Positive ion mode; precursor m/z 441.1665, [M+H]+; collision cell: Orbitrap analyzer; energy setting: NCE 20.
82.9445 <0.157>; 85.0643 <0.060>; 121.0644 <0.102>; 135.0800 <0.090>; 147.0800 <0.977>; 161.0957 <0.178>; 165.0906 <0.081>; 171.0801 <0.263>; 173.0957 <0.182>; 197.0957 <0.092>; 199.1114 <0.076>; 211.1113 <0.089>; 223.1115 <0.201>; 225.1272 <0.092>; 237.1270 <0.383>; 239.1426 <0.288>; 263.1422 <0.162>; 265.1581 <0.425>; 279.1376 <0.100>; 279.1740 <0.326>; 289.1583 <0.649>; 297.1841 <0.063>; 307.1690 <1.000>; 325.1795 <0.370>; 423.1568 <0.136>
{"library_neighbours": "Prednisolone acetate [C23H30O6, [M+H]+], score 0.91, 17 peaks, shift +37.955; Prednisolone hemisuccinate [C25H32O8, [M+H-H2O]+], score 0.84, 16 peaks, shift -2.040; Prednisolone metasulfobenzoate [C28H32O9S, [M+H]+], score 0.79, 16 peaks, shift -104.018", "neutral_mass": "440.1600", "formula": "C21H29O8P", "fragments": "307.1690 C21H23O2+; 289.1583 C21H21O+; 147.0800 C10H11O+", "class": "Pregnane steroids", "smiles": "CC12C=CC(=O)C=C1CCC1C2C(O)CC2(C)C1CCC2(O)C(=O)COP(=O)(O)O", "name": "Prednisolone phosphate"}
